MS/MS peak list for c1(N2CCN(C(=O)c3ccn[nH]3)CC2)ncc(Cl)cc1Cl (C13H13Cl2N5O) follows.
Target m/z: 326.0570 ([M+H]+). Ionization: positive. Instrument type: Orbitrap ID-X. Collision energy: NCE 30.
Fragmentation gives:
high [over 30%]:
188.9981; 95.0239; 138.0662; 232.0404; 113.0345
mid [5 to 30%]:
283.0150; 164.0819; 326.0572
low [up to 5%]:
94.0399; 230.0251
